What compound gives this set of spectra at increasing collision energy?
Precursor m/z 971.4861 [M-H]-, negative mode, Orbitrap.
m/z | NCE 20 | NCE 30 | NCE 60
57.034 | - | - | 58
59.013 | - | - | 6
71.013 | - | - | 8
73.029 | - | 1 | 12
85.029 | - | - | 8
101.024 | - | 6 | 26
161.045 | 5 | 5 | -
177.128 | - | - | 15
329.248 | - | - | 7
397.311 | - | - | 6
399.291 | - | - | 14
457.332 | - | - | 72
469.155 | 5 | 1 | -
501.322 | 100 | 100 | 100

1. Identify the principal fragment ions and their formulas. 501.322 C30H45O6-; 457.332 C29H45O4-; 101.024 C4H5O3-; 73.029 C3H5O2-; 57.034 C3H5O-
2. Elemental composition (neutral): C48H76O20
3. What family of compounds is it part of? Steroids and steroid derivatives
4. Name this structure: Isochiisanoside
5. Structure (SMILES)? C=C(C)C1CCC2(C(=O)OC3OC(COC4OC(CO)C(OC5OC(C)C(O)C(O)C5O)C(O)C4O)C(O)C(O)C3O)CCC3(C)C(CC(O)C4C5(C)C(CC(=O)O)OC(C)(C)C5CCC43C)C12
